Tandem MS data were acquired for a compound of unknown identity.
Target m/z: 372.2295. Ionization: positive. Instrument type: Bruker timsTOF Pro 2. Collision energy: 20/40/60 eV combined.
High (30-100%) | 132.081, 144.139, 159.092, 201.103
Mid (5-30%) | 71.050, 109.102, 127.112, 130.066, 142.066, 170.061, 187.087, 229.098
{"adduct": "[M+H]+", "precursor_ion": "C21H30N3O3+", "formula": "C21H29N3O3", "smiles": "CC(=O)NC(Cc1c[nH]c2ccccc12)C(=O)NC(C)CCC1CCCO1", "name": "2-acetamido-3-(1H-indol-3-yl)-N-[4-(oxolan-2-yl)butan-2-yl]propanamide"}
